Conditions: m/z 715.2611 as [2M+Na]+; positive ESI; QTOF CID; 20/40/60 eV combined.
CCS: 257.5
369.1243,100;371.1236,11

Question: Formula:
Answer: C18H22N2O3S
Question: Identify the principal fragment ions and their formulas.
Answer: 369.1243 C18H22N2NaO3S+
Question: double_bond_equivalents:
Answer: 9
